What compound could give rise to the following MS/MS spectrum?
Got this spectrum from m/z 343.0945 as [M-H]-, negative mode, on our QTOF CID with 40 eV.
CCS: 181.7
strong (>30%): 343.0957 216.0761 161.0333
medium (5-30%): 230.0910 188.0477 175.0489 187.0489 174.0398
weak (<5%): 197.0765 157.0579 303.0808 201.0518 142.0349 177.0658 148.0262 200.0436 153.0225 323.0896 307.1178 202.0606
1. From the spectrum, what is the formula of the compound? C15H16ClF3N4
2. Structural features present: tertiary amine; pyridine; piperidine; imidazole; trifluoromethyl; aryl chloride
3. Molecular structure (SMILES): FC(F)(F)c1cnc(C2CCN(Cc3cncc(Cl)c3)CC2)[nH]1
